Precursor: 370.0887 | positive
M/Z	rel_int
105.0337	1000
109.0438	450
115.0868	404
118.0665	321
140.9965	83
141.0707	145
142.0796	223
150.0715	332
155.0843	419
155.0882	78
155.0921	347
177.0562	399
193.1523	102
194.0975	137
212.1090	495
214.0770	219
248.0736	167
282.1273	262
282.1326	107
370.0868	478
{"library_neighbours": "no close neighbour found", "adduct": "[M+Na]+", "formula": "C18H18FNO3S", "fragments": "282.1326 C18H17FNO+; 150.0715 C9H9FN+; 105.0337 C7H5O+", "rdbe": "10", "smiles": "O=C(c1ccccc1)N(Cc1ccccc1F)C1CCS(=O)(=O)C1", "instrument": "Bruker timsTOF Pro 2", "collision_energy": "40 eV", "ccs": "187.2"}
